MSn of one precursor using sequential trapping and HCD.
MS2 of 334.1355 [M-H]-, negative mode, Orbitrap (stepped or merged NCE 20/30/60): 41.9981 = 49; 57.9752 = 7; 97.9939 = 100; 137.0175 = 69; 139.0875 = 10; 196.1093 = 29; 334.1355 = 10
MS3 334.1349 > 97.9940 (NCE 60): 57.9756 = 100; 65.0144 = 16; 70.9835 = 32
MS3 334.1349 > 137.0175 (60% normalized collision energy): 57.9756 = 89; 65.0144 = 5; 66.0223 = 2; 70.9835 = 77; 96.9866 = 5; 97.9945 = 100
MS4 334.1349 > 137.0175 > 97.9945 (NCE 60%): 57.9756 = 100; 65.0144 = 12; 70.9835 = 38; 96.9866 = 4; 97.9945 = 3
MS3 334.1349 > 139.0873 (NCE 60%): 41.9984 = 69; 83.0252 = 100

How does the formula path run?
C15H20N5O2S- -(C9H15N3O2)-> C6H5N2S- -(C3H3)-> C3H2N2S-
C15H20N5O2S- -(C8H9N3OS)-> C7H11N2O-
formula: C15H21N5O2S
smiles: CNC(=O)CN1CCC(NC(=O)c2sc3nccn3c2C)CC1
